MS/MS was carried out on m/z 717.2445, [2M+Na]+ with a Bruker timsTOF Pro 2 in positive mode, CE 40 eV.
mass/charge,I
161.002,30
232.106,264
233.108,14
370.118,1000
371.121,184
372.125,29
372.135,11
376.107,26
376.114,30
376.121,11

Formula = C17H18FN3O4
Smiles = Cc1cc(C(=O)N2CCCC(NC(=O)c3cccc(F)c3O)C2)on1
